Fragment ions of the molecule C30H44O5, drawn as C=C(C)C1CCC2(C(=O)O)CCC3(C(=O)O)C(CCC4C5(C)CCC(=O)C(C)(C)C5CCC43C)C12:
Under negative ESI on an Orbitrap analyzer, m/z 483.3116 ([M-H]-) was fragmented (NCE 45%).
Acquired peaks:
395.3293[11] (C28H43O-), 421.3095[12] (C29H41O2-), 437.3038[16] (C29H41O3-), 439.3195[100] (C29H43O3-), 483.3096[38] (C30H43O5-)
